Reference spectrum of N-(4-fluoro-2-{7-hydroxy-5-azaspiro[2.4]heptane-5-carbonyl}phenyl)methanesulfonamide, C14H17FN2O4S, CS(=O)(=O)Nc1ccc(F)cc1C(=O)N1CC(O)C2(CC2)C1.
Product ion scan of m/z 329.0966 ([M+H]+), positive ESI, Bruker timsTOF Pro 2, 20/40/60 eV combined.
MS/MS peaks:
major (above 30% of base peak): m/z 96.082 [C6H10N+], 216.013 [C8H7FNO3S+]
moderate (5-30%): m/z 94.066, 109.033, 110.040 [C6H5FN+], 122.041 [C7H5FN+], 123.049, 137.028, 138.035 [C7H5FNO+], 150.037, 151.043, 152.051 [C8H7FNO+], 311.086 [C14H16FN2O3S+]
minor (below 5%): m/z 112.077 [C6H10NO+], 167.038, 231.095, 232.102
